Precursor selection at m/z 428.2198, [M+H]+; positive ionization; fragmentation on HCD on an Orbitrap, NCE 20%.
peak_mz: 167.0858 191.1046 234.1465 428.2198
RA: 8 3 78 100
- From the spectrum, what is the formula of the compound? C24H25N7O
- Anyone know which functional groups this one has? amide, benzene ring, piperazine, pyrimidine
- What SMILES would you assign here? CCn1nnc2c(N3CCN(C(=O)Cc4ccc(-c5ccccc5)cc4)CC3)ncnc21
